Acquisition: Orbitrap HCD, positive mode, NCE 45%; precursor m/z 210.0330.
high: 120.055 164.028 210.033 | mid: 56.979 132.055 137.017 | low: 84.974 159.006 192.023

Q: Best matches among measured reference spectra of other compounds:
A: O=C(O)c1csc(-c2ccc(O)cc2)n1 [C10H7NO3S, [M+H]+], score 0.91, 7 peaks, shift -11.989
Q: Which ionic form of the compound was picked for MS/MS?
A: [M+H]+
Q: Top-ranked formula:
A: C8H7N3O2S
Q: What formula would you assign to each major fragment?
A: 164.028 C7H6N3S+
Q: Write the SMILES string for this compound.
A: OC(=O)c1csc(-c2cnn(C)c2)n1
